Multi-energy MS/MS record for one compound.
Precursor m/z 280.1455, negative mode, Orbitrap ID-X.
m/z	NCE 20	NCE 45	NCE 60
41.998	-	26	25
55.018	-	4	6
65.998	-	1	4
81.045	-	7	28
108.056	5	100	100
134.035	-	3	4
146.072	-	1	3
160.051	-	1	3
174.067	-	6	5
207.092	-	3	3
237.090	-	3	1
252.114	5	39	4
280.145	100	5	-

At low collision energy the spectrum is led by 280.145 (C17H18N3O-); at high energy, 108.056 (C5H6N3-) takes over.
Q: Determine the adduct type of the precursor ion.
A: [M-H]-
Q: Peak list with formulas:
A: 252.114 C15H14N3O-, 108.056 C5H6N3-, 81.045 C4H5N2-, 41.998 CNO-
Q: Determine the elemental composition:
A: C17H19N3O
Q: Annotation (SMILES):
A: C1CCC1(Cc1ccccc1)C(=O)Nc1cnc(C)nc1
